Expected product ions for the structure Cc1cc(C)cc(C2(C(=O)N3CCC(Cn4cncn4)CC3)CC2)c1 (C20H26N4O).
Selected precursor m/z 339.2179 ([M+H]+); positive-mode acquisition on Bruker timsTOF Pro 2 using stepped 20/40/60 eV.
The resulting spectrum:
strong (>30%): 145.102 [C11H13+]
medium (5-30%): 105.071 [C8H9+] 115.055 [C9H7+] 117.071 [C9H9+] 129.070 [C10H9+] 130.078 [C10H10+] 173.097 [C12H13O+] 339.219 [C20H27N4O+]
